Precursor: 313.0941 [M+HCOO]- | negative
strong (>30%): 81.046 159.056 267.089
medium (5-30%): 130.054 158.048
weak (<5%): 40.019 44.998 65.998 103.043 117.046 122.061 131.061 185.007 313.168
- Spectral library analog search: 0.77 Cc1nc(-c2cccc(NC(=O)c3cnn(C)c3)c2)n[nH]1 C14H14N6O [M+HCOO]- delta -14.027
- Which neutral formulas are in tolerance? C14H12N4O2 (-0.5 ppm), C14H20OS2 (+1.3 ppm), C6H14ClFN8O (-1.6 ppm), C8H18Cl2N6 (-4.1 ppm), C11H13FN4O3 (-4.7 ppm); 12 CHNOPSFCl formulas within 5 ppm
- State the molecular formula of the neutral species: C14H12N4O2
- Identify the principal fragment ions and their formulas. 267.089 C14H11N4O2-, 159.056 C9H7N2O-, 81.046 C4H5N2-
- Candidate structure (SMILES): Cc1[nH]ncc1C(=O)Nc1cccc(-c2cnco2)c1
- Instrument: Orbitrap ID-X, MSn scans merged into one pseudo-MS2
- CE: merged NCE 20/30/40/60
